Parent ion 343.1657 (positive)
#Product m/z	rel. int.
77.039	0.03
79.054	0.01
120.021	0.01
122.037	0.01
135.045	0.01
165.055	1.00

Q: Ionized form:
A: [M+H]+
Q: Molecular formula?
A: C19H22N2O4
Q: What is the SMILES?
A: COc1cc(CNC2CCCOC2c2ccncc2)cc2c1OCO2
Q: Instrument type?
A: Bruker timsTOF Pro 2
Q: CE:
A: 40 eV
Q: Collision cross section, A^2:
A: 185.0
